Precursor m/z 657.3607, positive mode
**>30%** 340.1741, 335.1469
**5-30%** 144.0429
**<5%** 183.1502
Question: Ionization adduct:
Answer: [2M+Na]+
Question: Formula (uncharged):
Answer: C16H23N5O2
Question: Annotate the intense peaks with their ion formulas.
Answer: 340.1741 C16H23N5NaO2+, 144.0429 C7H7NNaO+
Question: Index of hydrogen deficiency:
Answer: 8
Question: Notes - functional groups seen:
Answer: amide, pyrazole
Question: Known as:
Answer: 3-ethyl-N-{[(2R,3S)-2-(1-methyl-1H-pyrazol-5-yl)oxan-3-yl]methyl}-1H-pyrazole-5-carboxamide
Question: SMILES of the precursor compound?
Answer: CCc1cc(C(=O)NCC2CCCOC2c2ccnn2C)[nH]n1
Question: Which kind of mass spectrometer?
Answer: Bruker timsTOF Pro 2
Question: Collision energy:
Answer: 60 eV
Question: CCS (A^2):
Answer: 257.9
